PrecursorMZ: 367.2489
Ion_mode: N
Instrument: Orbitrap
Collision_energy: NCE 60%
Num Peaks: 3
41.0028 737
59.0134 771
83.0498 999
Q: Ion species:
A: [M-H]-
Q: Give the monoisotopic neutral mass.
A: 368.2563
Q: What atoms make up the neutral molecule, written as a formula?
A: C21H36O5
Q: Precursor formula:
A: C21H35O5-
Q: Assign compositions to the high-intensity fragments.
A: 83.0498 C5H7O-; 59.0134 C2H3O2-; 41.0028 C2HO-
Q: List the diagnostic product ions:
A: 59.0134 = acetate or sugar cross-ring ion
Q: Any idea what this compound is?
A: Carboprost
Q: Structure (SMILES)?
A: CCCCCC(C)(O)C=CC1C(O)CC(O)C1CC=CCCCC(=O)O
